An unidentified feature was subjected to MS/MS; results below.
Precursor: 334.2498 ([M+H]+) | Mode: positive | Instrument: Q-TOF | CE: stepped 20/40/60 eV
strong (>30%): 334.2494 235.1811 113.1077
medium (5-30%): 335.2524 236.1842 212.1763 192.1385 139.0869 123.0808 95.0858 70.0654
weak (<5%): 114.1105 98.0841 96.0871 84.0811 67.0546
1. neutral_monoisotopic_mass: 333.2416
2. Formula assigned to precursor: C19H32N3O2+
3. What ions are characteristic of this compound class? 70.0654 = pyrrolinium (proline/pyrrolidine immonium)
4. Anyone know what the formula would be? C19H31N3O2
5. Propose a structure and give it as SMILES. CC(C(=O)N1CCCC1)N1CCN(C(=O)CC2=CCCCC2)CC1
